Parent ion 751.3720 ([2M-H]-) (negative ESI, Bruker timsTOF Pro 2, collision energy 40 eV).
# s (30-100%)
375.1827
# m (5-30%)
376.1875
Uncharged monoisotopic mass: 376.1899. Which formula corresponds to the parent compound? C22H24N4O2. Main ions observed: 375.1827 C22H23N4O2-.
